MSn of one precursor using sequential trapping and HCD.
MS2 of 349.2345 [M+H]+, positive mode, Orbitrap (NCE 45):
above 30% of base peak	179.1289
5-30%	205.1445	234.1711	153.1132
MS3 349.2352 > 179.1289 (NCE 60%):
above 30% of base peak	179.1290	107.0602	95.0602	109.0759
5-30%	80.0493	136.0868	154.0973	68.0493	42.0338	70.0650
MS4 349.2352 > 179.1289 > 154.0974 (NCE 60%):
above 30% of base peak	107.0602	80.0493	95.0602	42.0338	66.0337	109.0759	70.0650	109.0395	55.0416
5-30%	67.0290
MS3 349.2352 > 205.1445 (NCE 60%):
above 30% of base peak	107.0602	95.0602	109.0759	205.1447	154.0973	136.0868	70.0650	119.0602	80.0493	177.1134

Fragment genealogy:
C17H29N6O2+ -(C8H14N2O2)-> C9H15N4+
C17H29N6O2+ -(C6H12N2O2)-> C11H17N4+
Question: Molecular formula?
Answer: C17H28N6O2
Question: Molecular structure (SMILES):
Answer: Cc1cc(N(C)C)nc(N2CCN(CC(=O)N3CCOCC3)CC2)n1
